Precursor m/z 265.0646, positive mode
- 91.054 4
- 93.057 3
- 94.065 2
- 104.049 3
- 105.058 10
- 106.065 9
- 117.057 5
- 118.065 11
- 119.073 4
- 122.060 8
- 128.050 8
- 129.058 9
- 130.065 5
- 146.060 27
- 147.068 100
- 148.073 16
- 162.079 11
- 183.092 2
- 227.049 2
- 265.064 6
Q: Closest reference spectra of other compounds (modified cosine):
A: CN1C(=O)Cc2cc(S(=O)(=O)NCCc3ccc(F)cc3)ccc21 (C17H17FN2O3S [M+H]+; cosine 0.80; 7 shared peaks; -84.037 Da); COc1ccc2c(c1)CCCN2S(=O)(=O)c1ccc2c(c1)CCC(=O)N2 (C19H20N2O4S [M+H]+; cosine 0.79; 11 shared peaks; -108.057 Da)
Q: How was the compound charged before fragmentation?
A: [M+H]+
Q: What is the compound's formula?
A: C12H12N2O3S
Q: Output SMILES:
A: C#CCNS(=O)(=O)c1ccc2c(c1)CCC(=O)N2
Q: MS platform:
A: Bruker timsTOF Pro 2
Q: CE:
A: 40 eV
Q: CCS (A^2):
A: 165.0
